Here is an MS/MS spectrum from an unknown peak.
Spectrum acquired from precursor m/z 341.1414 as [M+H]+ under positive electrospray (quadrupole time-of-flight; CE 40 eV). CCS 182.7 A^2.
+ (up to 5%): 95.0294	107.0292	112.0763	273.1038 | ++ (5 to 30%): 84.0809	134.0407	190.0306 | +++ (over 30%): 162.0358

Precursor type [M+H]+; M(neutral) = 341.1414 - 1.0073 = 340.1341 Da.
Of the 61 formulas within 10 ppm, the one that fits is C18H17FN4O2 (+1.7 ppm, RDBE 12).
Fragments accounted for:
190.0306 C10H5FNO2+, loss of C8H13N3
162.0358 C9H5FNO+, loss of C9H13N3O
134.0407 C8H5FN+, loss of C10H13N3O2
95.0294 C6H4F+, loss of C12H14N4O2
84.0809 C5H10N+, loss of C13H8FN3O2; tetrahydropyridinium (piperidine type)
The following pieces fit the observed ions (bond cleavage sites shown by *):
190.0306 *C(=O)c1cc(-c2cccc(F)c2)no1
162.0358 *c1cc(-c2cccc(F)c2)no1
95.0294 *c1cccc(F)c1
84.0809 *C1CCCN(*)C1
The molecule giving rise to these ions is O=C(c1cc(-c2cccc(F)c2)no1)N1CCCC(n2cccn2)C1 (C18H17FN4O2).
Some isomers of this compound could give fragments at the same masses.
